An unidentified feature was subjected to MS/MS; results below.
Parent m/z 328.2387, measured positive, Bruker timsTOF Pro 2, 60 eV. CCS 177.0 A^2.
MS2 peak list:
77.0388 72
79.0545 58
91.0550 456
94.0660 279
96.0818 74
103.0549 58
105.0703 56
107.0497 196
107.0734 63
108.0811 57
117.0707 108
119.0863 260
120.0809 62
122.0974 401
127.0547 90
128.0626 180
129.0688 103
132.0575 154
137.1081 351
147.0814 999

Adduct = [M+H]+
Neutral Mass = 327.2311
Precursor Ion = C20H30N3O+
Fragments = 147.0814 C10H11O+; 137.1081 C8H13N2+; 128.0626 C10H8+; 122.0974 C8H12N+; 119.0863 C9H11+; 107.0497 C7H7O+; 94.0660 C6H8N+; 91.0550 C7H7+
Diagnostic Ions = 107.0497 = hydroxybenzyl; 91.0550 = benzyl/tropylium
Formula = C20H29N3O
Rdbe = 8
Groups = primary amine, tertiary amine, benzene ring, piperazine, pyrrolidine
Smiles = NC1CC2(C1)C1CCCN1CCN2CCc1ccc2c(c1)CCO2
